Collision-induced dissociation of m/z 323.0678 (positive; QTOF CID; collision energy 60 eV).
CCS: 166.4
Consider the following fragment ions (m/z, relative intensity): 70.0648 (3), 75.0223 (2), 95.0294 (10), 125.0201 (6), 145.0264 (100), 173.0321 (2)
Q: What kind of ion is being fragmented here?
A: [M+H]+
Q: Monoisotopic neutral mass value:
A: 322.0599
Q: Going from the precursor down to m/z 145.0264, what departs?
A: C5H10N2O3S
Q: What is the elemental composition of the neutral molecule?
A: C12H13F3N2O3S
Q: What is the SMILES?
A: C=CCN(CC(N)=O)S(=O)(=O)c1cccc(C(F)(F)F)c1
